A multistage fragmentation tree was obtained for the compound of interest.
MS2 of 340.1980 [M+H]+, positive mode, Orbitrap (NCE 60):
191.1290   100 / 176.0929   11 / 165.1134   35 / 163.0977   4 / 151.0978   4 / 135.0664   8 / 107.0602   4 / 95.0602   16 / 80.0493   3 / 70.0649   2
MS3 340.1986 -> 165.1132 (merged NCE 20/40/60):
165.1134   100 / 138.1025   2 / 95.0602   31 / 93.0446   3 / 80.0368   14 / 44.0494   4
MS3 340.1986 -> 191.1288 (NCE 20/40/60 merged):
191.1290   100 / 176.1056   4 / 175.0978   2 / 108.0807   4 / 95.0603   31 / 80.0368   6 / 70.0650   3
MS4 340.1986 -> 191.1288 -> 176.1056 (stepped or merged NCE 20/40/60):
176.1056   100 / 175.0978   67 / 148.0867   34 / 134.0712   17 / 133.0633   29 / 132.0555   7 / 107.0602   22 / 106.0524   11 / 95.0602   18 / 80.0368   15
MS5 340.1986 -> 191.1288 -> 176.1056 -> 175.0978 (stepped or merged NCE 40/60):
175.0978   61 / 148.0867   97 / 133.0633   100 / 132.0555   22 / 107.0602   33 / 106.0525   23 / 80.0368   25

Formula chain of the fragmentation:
C16H22N9+ -(C8H9N5)-> C8H13N4+
C16H22N9+ -(C6H7N5)-> C10H15N4+ -(CH3)-> C9H12N4+ -(H)-> C9H11N4+
Question: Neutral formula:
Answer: C16H21N9
Question: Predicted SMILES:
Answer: Cc1nnc2ccc(N3CCN(c4cc(N(C)C)ncn4)CC3)nn12
